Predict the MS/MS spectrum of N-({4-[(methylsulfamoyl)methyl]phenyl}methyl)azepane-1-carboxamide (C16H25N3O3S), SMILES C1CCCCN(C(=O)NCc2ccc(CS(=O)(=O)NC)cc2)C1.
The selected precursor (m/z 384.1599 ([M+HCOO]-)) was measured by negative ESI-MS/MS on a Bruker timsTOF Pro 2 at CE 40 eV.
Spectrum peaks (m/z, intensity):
intense (> 30 %): 92.9891 [CH3NO2S-], 132.0819 [C9H10N-], 239.0494 [C10H11N2O3S-], 338.1545 [C16H24N3O3S-] | moderate (5–30 %): 93.9966 [CH4NO2S-], 141.1037 [C7H13N2O-], 196.0440 [C9H10NO2S-], 243.1506 [C15H19N2O-]
Ion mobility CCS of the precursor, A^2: 187.2
